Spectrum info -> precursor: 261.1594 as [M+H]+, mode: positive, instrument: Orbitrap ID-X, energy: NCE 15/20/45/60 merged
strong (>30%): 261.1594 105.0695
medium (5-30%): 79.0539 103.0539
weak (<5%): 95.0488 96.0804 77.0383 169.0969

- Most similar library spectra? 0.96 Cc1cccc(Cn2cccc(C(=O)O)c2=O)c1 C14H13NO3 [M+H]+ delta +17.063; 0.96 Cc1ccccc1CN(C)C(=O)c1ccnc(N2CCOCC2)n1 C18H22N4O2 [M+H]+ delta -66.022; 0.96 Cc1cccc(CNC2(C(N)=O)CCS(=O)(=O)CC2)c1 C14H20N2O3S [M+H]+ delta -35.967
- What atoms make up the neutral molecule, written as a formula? C15H20N2O2
- Assign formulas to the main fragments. 105.0695 C8H9+, 103.0539 C8H7+, 96.0804 C6H10N+, 95.0488 C6H7O+, 79.0539 C6H7+, 77.0383 C6H5+
- Class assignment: Azaspirodecane derivatives
- What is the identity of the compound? fenspiride
- What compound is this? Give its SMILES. O=C1NCC2(CCN(CCc3ccccc3)CC2)O1
